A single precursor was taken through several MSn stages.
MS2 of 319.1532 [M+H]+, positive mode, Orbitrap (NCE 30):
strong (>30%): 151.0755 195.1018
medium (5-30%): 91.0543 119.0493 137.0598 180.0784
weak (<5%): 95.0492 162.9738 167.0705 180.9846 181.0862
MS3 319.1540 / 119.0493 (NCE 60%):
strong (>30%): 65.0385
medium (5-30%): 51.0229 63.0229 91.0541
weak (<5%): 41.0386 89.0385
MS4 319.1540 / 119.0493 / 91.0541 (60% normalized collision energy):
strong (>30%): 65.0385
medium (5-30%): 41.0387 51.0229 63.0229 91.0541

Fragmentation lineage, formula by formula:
C18H23O5+, minus C10H16O4 gives C8H7O+, minus CO gives C7H7+
- What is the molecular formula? C18H22O5
- How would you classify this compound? Phenylpropanoids and polyketides > Stilbenes
- In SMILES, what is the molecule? O(C)c1cc(CCc2ccc(OC)c(O)c2)cc(OC)c1OC
- Common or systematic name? Erianin
- Producer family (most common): Orchidaceae
